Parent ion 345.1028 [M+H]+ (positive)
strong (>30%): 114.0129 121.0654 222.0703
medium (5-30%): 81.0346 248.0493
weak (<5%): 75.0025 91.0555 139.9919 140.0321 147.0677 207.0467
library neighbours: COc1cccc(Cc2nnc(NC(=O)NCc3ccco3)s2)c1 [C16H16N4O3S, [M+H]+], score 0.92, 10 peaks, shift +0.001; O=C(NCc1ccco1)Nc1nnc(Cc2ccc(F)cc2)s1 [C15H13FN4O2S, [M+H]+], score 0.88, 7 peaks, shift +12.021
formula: C16H16N4O3S
fragments: 248.0493 C11H10N3O2S+; 222.0703 C10H12N3OS+; 139.9919 C4H2N3OS+; 121.0654 C8H9O+; 114.0129 C3H4N3S+; 81.0346 C5H5O+
smiles: o1cccc1CNC(=O)Nc1nnc(Cc2ccc(OC)cc2)s1
instrument: Bruker timsTOF Pro 2
collision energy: 40 eV
ccs: 184.8
